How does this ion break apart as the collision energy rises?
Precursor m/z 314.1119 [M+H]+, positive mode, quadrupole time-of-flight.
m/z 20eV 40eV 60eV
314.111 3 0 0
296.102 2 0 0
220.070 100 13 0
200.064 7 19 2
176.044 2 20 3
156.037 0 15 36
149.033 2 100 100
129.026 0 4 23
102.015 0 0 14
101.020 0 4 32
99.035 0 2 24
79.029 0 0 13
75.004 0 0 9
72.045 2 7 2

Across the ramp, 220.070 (C8H9F3N3O+) is the base peak at the low end and 149.033 (C5H4F3N2+) at the high end.
Q: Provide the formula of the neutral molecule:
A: C14H14F3N3O2
Q: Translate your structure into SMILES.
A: O=C(Cn1ccc(C(F)(F)F)n1)NCCOc1ccccc1
